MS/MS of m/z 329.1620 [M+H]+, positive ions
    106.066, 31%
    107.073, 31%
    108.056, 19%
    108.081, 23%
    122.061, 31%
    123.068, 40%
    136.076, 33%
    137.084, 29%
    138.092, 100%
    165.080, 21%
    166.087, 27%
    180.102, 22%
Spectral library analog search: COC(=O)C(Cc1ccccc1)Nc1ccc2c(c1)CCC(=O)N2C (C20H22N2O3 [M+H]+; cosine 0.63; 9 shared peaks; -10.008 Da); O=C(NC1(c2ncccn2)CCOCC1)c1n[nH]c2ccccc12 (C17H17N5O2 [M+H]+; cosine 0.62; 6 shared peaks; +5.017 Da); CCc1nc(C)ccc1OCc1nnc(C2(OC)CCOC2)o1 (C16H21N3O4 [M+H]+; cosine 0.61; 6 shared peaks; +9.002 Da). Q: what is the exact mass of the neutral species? 328.1535. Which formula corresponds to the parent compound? C17H20N4O3. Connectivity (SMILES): COc1cc(OC)cc(N(C)Cc2cc(-c3cnn(C)c3)no2)c1. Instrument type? Bruker timsTOF Pro 2. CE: 60 eV. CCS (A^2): 185.1.
